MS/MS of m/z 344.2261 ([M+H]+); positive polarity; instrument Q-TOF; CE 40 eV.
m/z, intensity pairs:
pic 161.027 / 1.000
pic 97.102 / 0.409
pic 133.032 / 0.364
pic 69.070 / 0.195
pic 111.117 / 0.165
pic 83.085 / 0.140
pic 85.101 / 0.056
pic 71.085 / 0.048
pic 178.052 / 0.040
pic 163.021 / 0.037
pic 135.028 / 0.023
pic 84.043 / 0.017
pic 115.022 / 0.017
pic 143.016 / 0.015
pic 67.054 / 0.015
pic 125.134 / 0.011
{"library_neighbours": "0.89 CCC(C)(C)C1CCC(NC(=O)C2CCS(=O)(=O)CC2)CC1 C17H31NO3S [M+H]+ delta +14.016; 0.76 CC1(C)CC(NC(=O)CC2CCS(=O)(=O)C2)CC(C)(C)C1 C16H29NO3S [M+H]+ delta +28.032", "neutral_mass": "343.2181", "formula": "C18H33NO3S", "fragments": "161.027 C6H9O3S+, 133.032 C5H9O2S+, 111.117 C8H15+, 97.102 C7H13+, 85.101 C6H13+, 83.085 C6H11+, 71.085 C5H11+, 69.070 C5H9+", "smiles": "CC(C)(C)C(CC1CCCCC1)NC(=O)CC1CCS(=O)(=O)C1"}
